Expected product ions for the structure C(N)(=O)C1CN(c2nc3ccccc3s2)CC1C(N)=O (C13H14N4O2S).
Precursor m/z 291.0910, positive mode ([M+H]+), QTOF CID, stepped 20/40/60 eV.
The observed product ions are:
109.0109(20%)
124.0396(22%)
136.0218(49%)
151.0328(74%)
163.0328(100%)
274.0650(29%)
291.0917(100%)
CCS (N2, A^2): 164.9
